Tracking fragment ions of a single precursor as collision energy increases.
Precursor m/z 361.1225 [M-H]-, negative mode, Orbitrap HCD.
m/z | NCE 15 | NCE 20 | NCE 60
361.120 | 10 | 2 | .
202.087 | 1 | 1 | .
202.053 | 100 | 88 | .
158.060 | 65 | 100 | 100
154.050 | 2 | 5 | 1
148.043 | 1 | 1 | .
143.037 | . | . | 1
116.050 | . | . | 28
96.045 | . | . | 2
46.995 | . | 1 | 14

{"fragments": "46.995 CH3S-", "formula": "C18H22N2O4S", "smiles": "CSCCC(NC(=O)CCn1cc(C(C)=O)c2ccccc21)C(=O)O"}
